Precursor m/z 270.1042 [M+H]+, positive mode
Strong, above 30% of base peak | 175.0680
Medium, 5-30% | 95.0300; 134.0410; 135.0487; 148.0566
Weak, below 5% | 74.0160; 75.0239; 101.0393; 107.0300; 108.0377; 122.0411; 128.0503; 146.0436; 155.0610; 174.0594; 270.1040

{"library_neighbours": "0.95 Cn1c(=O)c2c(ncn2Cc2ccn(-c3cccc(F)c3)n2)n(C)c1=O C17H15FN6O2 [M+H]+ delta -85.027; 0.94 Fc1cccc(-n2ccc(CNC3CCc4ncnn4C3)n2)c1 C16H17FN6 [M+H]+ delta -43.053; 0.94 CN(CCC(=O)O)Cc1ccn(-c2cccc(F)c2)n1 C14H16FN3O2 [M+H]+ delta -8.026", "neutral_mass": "269.0964", "formula": "C15H12FN3O", "smiles": "O=c1ccccn1Cc1ccn(-c2cccc(F)c2)n1", "instrument": "Bruker timsTOF Pro 2", "collision_energy": "20/40/60 eV combined", "ccs": "158.3"}
